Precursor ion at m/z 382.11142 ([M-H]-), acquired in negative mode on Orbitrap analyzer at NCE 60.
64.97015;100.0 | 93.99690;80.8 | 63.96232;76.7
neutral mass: 383.1183
candidate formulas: C16H22ClN5O2S (+1.1 ppm), C18H22FNO5S (-4.1 ppm), C11H22N5O8P (-5.0 ppm); 66 CHNOPSFCl formulas within 5 ppm
formula: C16H22ClN5O2S
fragments: 93.99690 CH4NO2S-, 64.97015 HO2S-, 63.96232 O2S-
rdbe: 8
smiles: CNS(=O)(=O)C1CCN(Cc2nnc(-c3ccc(Cl)cc3)n2C)CC1
